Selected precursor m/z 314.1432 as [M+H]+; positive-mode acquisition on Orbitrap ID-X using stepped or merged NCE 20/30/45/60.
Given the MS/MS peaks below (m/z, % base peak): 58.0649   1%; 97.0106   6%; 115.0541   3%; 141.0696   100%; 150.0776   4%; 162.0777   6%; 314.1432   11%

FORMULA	C16H19N5S
SMILES	c1(SCCCNCc2cccc3ccccc23)nnnn1C
